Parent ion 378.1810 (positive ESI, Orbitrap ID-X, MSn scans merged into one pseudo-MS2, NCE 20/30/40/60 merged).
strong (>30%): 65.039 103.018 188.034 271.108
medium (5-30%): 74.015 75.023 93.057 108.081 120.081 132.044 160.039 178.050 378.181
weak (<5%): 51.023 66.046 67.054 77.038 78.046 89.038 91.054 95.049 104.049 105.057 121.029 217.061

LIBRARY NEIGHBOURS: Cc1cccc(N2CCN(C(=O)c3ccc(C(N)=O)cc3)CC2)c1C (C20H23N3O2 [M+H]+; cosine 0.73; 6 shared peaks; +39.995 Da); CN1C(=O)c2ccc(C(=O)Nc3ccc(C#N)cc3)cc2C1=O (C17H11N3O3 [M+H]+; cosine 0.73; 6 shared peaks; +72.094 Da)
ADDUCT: [M+H]+
NEUTRAL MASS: 377.1739
FORMULA: C22H23N3O3
SMILES: c1cc2c(cc1C(=O)N1CCC(N(C)c3ccccc3)CC1)C(=O)N(C)C2=O
